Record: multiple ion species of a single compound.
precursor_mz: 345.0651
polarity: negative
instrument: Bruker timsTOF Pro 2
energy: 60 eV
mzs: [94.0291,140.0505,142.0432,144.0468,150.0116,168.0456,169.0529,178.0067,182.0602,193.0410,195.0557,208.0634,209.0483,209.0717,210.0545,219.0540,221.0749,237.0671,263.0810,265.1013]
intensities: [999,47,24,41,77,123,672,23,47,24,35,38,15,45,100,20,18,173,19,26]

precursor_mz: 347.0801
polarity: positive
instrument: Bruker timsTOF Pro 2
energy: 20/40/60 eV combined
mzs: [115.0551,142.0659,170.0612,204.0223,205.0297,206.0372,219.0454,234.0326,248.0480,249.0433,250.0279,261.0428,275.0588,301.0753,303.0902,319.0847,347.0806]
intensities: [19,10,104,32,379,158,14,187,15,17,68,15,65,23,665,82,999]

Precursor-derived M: 346.0724 from 345.0651 as [M-H]-, 346.0728 from 347.0801 as [M+H]+.
formula: C17H15ClN2O4
fragments: from the [M+H]+ precursor, 319.0847 C16H16ClN2O3+; 303.0902 C16H16ClN2O2+; 234.0326 C12H9ClNO2+; 206.0372 C11H9ClNO+; 170.0612 C11H8NO+
smiles: O=C(O)C1CCCN1C(=O)c1ccc(Oc2ccncc2)c(Cl)c1
